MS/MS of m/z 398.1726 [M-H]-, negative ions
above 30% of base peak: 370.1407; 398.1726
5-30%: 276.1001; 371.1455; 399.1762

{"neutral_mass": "399.1794", "formula": "C21H25N3O5", "name": "2-[(2-ethoxyphenyl)formamido]-N-[1-(furan-2-carbonyl)piperidin-4-yl]acetamide", "smiles": "CCOc1ccccc1C(=O)NCC(=O)NC1CCN(C(=O)c2ccco2)CC1", "instrument": "Bruker timsTOF Pro 2", "collision_energy": "20 eV", "ccs": "200.5"}
